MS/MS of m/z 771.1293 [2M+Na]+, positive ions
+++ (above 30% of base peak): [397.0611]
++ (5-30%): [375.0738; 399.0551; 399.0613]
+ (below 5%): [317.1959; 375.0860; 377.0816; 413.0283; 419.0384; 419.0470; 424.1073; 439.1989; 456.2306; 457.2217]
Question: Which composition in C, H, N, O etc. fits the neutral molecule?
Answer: C15H19ClN2O5S
Question: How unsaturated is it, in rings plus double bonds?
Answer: 7
Question: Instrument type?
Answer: Bruker timsTOF Pro 2
Question: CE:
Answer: 20 eV
Question: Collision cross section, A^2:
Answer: 269.7
